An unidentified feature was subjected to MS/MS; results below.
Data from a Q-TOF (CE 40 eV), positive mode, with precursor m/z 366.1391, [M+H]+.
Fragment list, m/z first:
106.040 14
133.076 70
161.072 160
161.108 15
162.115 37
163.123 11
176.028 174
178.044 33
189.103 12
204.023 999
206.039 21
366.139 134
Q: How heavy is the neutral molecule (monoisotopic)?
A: 365.1310
Q: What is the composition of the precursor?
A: C19H20N5OS+
Q: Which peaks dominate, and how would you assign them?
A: 204.023 C9H6N3OS+; 178.044 C8H8N3S+; 176.028 C8H6N3S+; 162.115 C10H14N2+; 161.072 C9H9N2O+; 133.076 C8H9N2+
Q: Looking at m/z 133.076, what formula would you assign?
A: C8H9N2+
Q: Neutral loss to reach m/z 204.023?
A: C10H14N2
Q: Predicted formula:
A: C19H19N5OS
Q: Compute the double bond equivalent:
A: 13
Q: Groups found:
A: amide; aniline nitrogen; benzene ring; thiazole; pyrimidine
Q: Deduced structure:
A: Cc1nc(-c2ncccn2)sc1C(=O)N1CCCN(C)c2ccccc21
Q: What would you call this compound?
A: 1-methyl-5-[4-methyl-2-(pyrimidin-2-yl)-1,3-thiazole-5-carbonyl]-2,3,4,5-tetrahydro-1H-1,5-benzodiazepine
